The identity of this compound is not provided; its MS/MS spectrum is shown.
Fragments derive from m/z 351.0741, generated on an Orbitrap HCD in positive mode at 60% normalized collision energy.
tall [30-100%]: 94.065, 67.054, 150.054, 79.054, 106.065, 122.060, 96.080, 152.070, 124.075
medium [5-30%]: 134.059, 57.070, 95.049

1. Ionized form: [M+H]+
2. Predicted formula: C16H15ClN2O5
3. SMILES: O=C(Nc1cc2c(cc1Cl)OCO2)c1coc(C2CCOCC2)n1
